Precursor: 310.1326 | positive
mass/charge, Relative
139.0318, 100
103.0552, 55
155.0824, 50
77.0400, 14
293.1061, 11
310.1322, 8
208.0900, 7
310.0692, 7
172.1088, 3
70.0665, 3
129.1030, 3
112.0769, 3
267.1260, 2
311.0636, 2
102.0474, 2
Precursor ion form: [M+H]+. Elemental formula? C15H20ClN3O2. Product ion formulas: 155.0824 C7H11N2O2+, 139.0318 C8H8Cl+, 103.0552 C8H7+. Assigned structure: CC(c1ccccc1Cl)N(CCC(=O)NC(N)=O)C1CC1. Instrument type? Bruker timsTOF Pro 2. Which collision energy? stepped 20/40/60 eV. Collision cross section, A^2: 167.3.
